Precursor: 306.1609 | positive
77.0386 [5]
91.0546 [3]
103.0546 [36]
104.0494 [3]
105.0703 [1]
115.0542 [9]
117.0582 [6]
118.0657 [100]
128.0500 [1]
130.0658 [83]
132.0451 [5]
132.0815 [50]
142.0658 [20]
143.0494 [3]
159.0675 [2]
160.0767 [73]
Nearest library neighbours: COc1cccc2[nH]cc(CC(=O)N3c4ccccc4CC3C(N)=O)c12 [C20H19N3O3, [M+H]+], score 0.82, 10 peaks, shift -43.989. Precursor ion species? [M+H]+. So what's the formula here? C19H19N3O. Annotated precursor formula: C19H20N3O+. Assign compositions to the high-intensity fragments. 160.0767 C10H10NO+; 132.0815 C9H10N+; 130.0658 C9H8N+; 118.0657 C8H8N+; 103.0546 C8H7+. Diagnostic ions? 91.0546 = benzyl/tropylium; 77.0386 = phenyl. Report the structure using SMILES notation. CC(NCC1CC(=O)Nc2ccccc21)c1cccc(C#N)c1. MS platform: Bruker timsTOF Pro 2. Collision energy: 40 eV. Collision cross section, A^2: 173.0.
